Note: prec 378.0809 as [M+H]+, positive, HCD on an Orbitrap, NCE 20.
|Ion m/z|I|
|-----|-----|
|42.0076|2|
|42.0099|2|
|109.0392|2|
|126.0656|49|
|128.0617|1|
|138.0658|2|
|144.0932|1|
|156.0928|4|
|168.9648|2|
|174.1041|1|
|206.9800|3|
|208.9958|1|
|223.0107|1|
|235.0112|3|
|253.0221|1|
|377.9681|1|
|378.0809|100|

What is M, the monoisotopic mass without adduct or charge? 377.0739. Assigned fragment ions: 235.0112 C12H12Br+; 156.0928 C12H12+; 126.0656 C5H8N3O+. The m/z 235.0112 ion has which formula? C12H12Br+. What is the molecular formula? C17H20BrN3O2. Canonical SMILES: Brc1cccc(C2(CNc3nnc(C4CC4)o3)CCOCC2)c1.
